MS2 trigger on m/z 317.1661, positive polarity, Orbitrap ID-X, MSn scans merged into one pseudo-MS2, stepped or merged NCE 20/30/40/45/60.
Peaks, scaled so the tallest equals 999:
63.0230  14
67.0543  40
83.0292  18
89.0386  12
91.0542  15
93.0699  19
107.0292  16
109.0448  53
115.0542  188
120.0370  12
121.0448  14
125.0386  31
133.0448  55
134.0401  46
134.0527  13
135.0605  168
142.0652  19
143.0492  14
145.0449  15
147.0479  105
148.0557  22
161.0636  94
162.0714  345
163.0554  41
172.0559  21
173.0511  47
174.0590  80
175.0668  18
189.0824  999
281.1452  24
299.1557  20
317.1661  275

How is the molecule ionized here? [M+H]+
Formula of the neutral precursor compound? C18H21FN2O2
Key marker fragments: 109.0448 = fluorobenzyl
Structure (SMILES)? n12cncc1-c1cccc(F)c1C2CC(O)C1CCC(O)CC1
